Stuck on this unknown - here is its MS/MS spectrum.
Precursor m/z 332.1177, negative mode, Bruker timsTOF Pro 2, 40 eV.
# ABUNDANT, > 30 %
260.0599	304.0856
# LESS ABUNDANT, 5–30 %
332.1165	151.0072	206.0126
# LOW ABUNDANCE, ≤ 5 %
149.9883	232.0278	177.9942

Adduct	[M-H]-
Formula	C17H20ClN3O2
Smiles	O=C(c1n[nH]c2ccc(Cl)cc12)N1CCC(OC2CCC2)CC1
